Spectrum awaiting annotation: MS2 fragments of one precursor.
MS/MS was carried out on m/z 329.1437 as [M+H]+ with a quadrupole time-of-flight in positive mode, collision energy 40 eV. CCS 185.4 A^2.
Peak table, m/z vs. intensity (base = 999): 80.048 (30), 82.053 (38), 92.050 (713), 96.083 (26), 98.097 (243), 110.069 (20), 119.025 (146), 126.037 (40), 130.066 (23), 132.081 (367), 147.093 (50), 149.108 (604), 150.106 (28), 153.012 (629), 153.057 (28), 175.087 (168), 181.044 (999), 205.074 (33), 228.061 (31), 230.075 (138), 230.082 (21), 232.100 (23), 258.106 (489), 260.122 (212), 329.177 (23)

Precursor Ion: C17H21N4OS+
Fragments: 181.044 C8H9N2OS+, 153.012 C6H5N2OS+, 92.050 C6H6N+
Formula: C17H20N4OS
Smiles: CCSc1ccc(NC(=O)N(Cc2ccccn2)C2CC2)cn1
